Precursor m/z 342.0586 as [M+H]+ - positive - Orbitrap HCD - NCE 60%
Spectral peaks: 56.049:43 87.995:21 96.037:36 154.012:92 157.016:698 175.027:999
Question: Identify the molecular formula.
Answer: C13H13ClFN5OS
Question: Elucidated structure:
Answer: Cc1c(Cl)c(C(=O)NNC(=S)Nc2ccc(F)cc2)nn1C
